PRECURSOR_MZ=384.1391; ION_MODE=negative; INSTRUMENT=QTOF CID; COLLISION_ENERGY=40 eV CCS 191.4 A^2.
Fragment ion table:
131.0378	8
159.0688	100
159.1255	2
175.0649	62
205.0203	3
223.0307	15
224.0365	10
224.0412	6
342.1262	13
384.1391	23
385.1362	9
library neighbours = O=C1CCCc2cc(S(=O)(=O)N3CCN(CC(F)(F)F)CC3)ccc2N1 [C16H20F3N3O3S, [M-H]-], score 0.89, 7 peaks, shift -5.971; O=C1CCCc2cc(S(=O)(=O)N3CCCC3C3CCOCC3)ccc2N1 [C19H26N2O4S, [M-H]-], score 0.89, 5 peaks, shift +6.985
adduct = [M-H]-
formula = C20H23N3O3S
smiles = O=C1CCCc2cc(S(=O)(=O)N3CCC(Nc4ccccc4)C3)ccc2N1
